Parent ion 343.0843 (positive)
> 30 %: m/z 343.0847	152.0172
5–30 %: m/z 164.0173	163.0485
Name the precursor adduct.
[M+H]+
Candidate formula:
C14H13F3N4OS
Which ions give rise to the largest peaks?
164.0173 C8H6NOS+, 163.0485 C6H6F3N2+, 152.0172 C7H6NOS+
Does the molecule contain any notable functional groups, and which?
secondary amine; furan; pyrazole; thiazole; trifluoromethyl
Molecular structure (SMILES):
C(NCc1cn(C)nc1C(F)(F)F)c1cnc(-c2ccco2)s1
Instrument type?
Bruker timsTOF Pro 2
Collision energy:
20 eV
Collision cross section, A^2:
172.4
